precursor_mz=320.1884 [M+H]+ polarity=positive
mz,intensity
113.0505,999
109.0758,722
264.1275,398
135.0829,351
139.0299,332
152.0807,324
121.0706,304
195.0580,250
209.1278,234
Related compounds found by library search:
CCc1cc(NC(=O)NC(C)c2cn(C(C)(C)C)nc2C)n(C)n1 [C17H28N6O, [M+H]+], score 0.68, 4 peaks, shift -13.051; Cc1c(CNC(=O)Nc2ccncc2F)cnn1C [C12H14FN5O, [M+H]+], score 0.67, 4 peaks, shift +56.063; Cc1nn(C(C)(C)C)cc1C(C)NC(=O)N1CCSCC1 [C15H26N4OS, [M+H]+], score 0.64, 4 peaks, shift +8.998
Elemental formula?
C16H22FN5O
Main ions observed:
152.0807 C7H10N3O+, 139.0299 C6H4FN2O+, 113.0505 C5H6FN2+, 109.0758 C6H9N2+
What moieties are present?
urea; pyridine; pyrazole; aryl fluoride
Compound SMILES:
c1(C)nn(C(C)(C)C)cc1C(C)NC(=O)Nc1ccncc1F
Proper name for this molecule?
3-[1-(1-tert-butyl-3-methyl-1H-pyrazol-4-yl)ethyl]-1-(3-fluoropyridin-4-yl)urea
Instrument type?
Bruker timsTOF Pro 2
Which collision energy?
20/40 eV combined
Collision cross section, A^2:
180.4
